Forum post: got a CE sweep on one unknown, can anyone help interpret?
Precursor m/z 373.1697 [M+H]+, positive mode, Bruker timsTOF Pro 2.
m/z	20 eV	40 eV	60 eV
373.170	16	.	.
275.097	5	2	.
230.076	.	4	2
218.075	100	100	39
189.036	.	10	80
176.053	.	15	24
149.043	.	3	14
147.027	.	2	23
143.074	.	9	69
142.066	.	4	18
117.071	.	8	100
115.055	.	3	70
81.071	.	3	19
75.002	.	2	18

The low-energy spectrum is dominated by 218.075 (C11H12N3S+), the high-energy spectrum by 117.071 (C9H9+).
1. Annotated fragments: 218.075 C11H12N3S+, 117.071 C9H9+, 115.055 C9H7+, 81.071 C6H9+
2. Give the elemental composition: C19H24N4O2S
3. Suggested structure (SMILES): c1ccc(C2(c3nnc(NC(=O)CNC(=O)CCC(C)C)s3)CC2)cc1
